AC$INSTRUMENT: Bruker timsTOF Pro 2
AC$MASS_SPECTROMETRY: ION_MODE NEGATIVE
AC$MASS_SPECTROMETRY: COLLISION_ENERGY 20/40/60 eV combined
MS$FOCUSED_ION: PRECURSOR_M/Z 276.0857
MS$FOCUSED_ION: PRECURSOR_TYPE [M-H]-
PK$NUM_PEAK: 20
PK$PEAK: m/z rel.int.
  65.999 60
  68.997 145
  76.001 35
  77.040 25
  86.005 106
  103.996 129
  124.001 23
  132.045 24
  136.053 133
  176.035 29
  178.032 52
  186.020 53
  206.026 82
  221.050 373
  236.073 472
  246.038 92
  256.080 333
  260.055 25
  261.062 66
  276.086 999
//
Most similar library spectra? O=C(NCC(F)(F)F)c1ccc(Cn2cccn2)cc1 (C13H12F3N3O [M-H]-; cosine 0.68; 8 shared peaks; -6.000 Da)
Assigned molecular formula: C12H14F3NO3
Substructure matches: amide; methoxy; benzene ring; trifluoromethyl
Structural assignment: O(C)c1cc(C(=O)NCC(F)(F)F)cc(OC)c1C
